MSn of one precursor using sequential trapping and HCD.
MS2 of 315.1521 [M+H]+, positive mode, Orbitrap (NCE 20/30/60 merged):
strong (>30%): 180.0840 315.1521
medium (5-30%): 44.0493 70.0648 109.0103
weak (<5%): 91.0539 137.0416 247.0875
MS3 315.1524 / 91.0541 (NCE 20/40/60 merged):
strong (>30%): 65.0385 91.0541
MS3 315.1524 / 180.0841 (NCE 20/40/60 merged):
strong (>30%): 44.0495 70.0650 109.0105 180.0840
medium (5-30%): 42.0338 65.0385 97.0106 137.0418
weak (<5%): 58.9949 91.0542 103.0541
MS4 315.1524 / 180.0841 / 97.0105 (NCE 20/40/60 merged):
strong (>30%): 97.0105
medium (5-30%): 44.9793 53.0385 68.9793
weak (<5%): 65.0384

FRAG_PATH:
C18H23N2OS+, minus C11H16N2OS gives C7H7+
C18H23N2OS+, minus C8H9NO gives C10H14NS+, minus C5H9N gives C5H5S+
Formula	C18H22N2OS
Smiles	O=C(CN1CCC(c2cccs2)CC1)NCc1ccccc1
